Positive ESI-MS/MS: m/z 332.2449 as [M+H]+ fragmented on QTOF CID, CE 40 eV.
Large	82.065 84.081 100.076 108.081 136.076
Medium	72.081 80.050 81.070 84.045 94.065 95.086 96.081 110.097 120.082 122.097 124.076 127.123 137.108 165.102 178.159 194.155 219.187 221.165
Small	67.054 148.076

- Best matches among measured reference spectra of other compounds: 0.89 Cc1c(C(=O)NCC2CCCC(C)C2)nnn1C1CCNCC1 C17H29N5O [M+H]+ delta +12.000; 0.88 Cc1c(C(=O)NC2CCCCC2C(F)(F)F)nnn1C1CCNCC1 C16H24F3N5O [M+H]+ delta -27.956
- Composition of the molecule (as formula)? C18H29N5O
- Top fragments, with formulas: 136.076 C8H10NO+, 108.081 C7H10N+, 100.076 C5H10NO+, 84.081 C5H10N+, 82.065 C5H8N+
- Do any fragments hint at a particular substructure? 84.081 = tetrahydropyridinium (piperidine type)
- In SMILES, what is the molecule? Cc1c(C(=O)NCCC2CC3CCC2C3)nnn1C1CCNCC1
